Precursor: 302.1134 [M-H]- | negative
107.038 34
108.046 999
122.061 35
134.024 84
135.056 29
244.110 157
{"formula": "C15H17N3O4", "fragments": "244.110 C13H14N3O2-; 134.024 C7H4NO2-; 122.061 C7H8NO-; 108.046 C6H6NO-; 107.038 C6H5NO-", "smiles": "CCn1ccc(CC(=O)Nc2cccc(OCC(=O)O)c2)n1", "instrument": "Bruker timsTOF Pro 2", "collision_energy": "40 eV", "ccs": "168.7"}
